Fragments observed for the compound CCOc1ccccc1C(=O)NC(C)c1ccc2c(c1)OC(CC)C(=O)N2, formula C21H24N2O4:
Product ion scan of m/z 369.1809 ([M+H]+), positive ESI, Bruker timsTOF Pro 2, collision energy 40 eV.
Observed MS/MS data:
mass=69.0336, height=22
mass=91.0544, height=6
mass=119.0497, height=9
mass=121.0291, height=7
mass=121.0653, height=15
mass=131.0496, height=3
mass=136.0763, height=71
mass=149.0605, height=20
mass=162.0556, height=29
mass=176.1076, height=8
mass=186.0922, height=11
mass=204.1027, height=100
Collision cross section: 196.5
